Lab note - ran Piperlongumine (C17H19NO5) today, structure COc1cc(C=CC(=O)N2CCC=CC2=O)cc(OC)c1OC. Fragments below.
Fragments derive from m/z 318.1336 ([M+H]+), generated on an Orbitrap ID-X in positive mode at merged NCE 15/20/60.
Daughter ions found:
#Ion m/z,Rel. Int.,annotation
221.081,1.000,C12H13O4+
190.063,0.113,C11H10O3+
178.062,0.076,C10H10O3+
175.039,0.052,C10H7O3+
163.039,0.118,C9H7O3+
147.044,0.108,C9H7O2+
135.044,0.061,C8H7O2+
